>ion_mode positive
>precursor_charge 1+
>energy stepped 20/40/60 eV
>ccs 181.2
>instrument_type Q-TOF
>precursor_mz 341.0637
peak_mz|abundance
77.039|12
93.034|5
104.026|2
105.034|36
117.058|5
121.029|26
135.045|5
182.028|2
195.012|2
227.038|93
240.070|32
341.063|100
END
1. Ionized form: [M+H]+
2. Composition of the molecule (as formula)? C14H16N2O4S2
3. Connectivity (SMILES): COCCS(=O)(=O)c1ccc(C(=O)N(C)c2nccs2)cc1
4. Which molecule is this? 4-(2-methoxyethanesulfonyl)-N-methyl-N-(1,3-thiazol-2-yl)benzamide
